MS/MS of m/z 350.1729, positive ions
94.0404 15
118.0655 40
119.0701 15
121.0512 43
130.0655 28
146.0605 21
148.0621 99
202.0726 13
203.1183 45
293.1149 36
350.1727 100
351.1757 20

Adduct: [M+H]+
Neutral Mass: 349.1651
Candidate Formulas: C18H19N7O (+1.5 ppm), C17H24ClN5O (-3.8 ppm), C14H25ClFN5O2 (-7.0 ppm), C10H26ClF2N7S (+8.4 ppm), C12H23F4N3O4 (+9.0 ppm); 50 CHNOPSFCl formulas within 10 ppm
Formula: C18H19N7O
Fragments: 203.1183 C12H15N2O+, 148.0621 C6H6N5+, 121.0512 C5H5N4+
Groups: lactam; pyridine
Smiles: O=C1CC(CNc2nccn3cnnc23)C(c2cccnc2)N1C1CC1
Instrument: Bruker timsTOF Pro 2
Collision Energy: 20/40/60 eV combined
Ccs: 182.6
